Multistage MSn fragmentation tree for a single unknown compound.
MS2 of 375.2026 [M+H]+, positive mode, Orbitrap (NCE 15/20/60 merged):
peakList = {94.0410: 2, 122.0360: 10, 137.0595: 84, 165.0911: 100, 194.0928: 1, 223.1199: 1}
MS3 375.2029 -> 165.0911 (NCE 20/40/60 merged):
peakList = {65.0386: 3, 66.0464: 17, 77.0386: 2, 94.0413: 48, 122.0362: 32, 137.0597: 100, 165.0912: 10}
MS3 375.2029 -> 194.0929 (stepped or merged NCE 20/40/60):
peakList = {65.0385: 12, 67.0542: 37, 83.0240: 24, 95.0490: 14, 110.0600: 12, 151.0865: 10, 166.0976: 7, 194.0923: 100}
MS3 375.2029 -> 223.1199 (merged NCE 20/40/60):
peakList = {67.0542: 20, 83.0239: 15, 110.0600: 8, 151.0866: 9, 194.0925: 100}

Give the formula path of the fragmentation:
C19H27N4O4+ -(C9H14N4O2)-> C10H13O2+
C19H27N4O4+ -(C10H15NO2)-> C9H12N3O2+
C19H27N4O4+ -(C9H12O2)-> C10H15N4O2+
Formula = C19H26N4O4
Smiles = CCOc1ccc(CNC(=O)N2CCCC(c3nc(C)no3)C2)cc1OC
